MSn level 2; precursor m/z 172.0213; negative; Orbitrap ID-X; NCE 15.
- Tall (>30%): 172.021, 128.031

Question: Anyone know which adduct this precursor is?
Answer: [M-H]-
Question: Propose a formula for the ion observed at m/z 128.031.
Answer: C6H4F2N-
Question: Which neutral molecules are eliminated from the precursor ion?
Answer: CO2 (carbon dioxide) to 128.031
Question: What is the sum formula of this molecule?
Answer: C7H5F2NO2
Question: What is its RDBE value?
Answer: 5
Question: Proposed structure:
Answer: O=C(O)c1ccc(C(F)F)nc1
Question: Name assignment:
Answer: 6-(DIFLUOROMETHYL)NICOTINIC ACID
